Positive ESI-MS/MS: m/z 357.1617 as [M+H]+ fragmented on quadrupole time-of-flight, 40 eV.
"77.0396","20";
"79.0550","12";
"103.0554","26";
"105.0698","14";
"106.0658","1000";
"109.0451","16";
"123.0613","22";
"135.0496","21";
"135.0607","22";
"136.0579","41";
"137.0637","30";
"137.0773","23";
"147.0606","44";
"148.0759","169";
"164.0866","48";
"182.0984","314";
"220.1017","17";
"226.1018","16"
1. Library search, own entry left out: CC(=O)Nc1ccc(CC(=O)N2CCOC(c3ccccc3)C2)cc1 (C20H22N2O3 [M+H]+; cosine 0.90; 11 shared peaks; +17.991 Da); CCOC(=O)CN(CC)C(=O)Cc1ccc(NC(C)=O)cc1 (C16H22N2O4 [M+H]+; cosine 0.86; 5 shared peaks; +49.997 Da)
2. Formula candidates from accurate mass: C20H21FN2O3 (+2.3 ppm), C18H23F3N2S (+2.9 ppm), C13H18F2N8O2 (+6.6 ppm), C18H21ClN6 (+7.9 ppm); 70 CHNOPSFCl formulas within 10 ppm
3. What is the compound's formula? C20H21FN2O3
4. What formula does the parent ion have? C20H22FN2O3+
5. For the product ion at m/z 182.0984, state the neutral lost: C10H9NO2
6. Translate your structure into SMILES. CC(=O)Nc1ccc(CC(=O)N2CCOC(c3ccc(F)cc3)C2)cc1
7. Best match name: N-(4-{2-[2-(4-fluorophenyl)morpholin-4-yl]-2-oxoethyl}phenyl)acetamide
